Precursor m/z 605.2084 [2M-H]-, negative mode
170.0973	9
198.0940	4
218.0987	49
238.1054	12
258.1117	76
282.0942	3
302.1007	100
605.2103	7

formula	C14H16F3NO3
fragments	302.1007 C14H15F3NO3-; 258.1117 C13H15F3NO-; 218.0987 C13H13FNO-
smiles	CC(C)(CC(F)(F)F)C(=O)Nc1cccc(CC(=O)O)c1
instrument	Bruker timsTOF Pro 2
collision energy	20/40/60 eV combined
ccs	225.5
